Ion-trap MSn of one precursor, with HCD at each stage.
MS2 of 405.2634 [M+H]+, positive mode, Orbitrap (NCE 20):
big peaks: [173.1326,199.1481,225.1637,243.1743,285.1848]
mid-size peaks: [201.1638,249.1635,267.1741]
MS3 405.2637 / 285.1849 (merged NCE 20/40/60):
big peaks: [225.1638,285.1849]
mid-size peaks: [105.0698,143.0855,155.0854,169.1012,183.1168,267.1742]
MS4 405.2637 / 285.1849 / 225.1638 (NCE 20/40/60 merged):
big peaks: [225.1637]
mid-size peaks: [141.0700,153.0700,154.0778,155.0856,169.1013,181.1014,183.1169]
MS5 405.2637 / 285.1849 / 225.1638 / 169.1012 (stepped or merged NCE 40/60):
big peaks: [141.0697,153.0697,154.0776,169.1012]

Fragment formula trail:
C24H37O5+, minus C5H12O3 gives C19H25O2+, minus C2H4O2 gives C17H21+, minus C4H8 gives C13H13+
Question: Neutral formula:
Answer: C24H36O5
Question: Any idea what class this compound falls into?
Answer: Lactones / Delta valerolactones
Question: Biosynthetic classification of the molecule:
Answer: Polyketides; Cyclic polyketides; Monacolins and Monacolin derivatives
Question: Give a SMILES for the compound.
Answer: C(C)(CC)C(=O)OC1CC(C)C=C2C=CC(C)C(CCC3CC(O)CC(=O)O3)C21
Question: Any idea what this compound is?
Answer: lovastatin
